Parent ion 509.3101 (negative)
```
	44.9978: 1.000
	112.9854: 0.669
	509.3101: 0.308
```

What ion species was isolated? [M+HCOO]-. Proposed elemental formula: C27H44O6. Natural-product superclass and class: Terpenoids; Steroids. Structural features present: ketone; alcohol; steroid-type tetracycle. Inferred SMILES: CC(C(O)CCC(C)(C)O)C1CCC2(O)C3=CC(=O)C4CC(O)C(O)CC4(C)C3CCC12C. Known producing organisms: Polypodium vulgare, Polypodium virginianum, Rhaponticum carthamoides, among others. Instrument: Orbitrap ID-X. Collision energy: NCE 20%.
